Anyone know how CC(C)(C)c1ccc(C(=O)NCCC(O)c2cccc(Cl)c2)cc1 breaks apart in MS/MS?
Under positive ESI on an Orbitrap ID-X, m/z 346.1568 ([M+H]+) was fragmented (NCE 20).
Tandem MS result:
strong (>30%): 161.0960 328.1460
medium (5-30%): 151.0309 190.1225
